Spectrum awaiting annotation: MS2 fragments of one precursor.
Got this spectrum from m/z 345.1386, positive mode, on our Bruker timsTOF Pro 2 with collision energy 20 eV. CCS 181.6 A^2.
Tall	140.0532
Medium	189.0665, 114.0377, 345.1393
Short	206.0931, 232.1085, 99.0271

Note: [M+H]+ assumed; M = 345.1386 - 1.0073 = 344.1313 Da.
Of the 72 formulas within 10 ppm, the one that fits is C17H20N4O2S (+1.8 ppm, RDBE 10).
Taking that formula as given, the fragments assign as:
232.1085 C12H14N3O2+, loss of C5H7NS
206.0931 C10H12N3O2+, loss of C7H9NS
189.0665 C10H9N2O2+, loss of C7H12N2S
140.0532 C7H10NS+, loss of C10H11N3O2
114.0377 C5H8NS+, loss of C12H13N3O2
Here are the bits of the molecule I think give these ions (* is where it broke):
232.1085 *C(C)NC(=O)c1cccc(N2CCNC2=O)c1
206.0931 *NC(=O)c1cccc(N2CCNC2=O)c1
189.0665 *C(=O)c1cccc(N2CCNC2=O)c1
140.0532 *C(C)c1sc(C)nc1C
Compound: c1c(C(=O)NC(C)c2sc(C)nc2C)cccc1N1CCNC1=O; Formula: C17H20N4O2S
